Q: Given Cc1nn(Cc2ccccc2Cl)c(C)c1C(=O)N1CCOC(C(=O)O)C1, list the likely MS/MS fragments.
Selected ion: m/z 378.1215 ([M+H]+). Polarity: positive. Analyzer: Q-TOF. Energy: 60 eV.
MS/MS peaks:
(89.0393 : 15) C7H5+
(90.0470 : 7) C7H6+
(99.0009 : 13)
(123.0558 : 5) C6H7N2O+
(125.0160 : 100) C7H6Cl+
Collision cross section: 182.6
